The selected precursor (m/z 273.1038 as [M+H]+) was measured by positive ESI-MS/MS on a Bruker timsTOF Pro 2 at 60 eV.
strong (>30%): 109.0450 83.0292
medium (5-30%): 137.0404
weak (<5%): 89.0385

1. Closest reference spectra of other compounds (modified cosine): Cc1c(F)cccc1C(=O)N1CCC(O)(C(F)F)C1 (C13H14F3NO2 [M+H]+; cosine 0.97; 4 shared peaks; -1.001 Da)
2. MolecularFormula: C15H13FN2O2
3. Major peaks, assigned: 137.0404 C8H6FO+; 109.0450 C7H6F+; 89.0385 C7H5+
4. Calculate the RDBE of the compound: 10
5. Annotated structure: Cc1c(F)cccc1C(=O)Nc1cccc(C(N)=O)c1
6. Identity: N-(3-carbamoylphenyl)-3-fluoro-2-methylbenzamide
